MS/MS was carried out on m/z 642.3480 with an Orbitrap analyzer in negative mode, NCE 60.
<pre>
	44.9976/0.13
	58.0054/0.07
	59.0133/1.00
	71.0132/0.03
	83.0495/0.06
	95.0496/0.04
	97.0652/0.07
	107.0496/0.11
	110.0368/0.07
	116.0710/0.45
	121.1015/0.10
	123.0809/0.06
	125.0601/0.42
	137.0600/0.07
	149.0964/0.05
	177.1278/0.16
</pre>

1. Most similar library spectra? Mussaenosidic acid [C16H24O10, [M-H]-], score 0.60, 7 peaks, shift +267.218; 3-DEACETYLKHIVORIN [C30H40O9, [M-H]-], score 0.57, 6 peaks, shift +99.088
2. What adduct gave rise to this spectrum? [M+HCOO]-
3. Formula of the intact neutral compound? C31H51NO10
4. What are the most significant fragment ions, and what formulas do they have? 125.0601 C7H9O2-; 116.0710 C5H10NO2-; 59.0133 C2H3O2-
5. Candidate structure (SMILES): CCC1OC(=O)CC(O)C(C)C(OC2OC(C)C(O)C(N(C)C)C2O)C(CC=O)CC(C)C(=O)C=CC(C)=CC1CO
6. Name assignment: Mycaminosyltylonolide
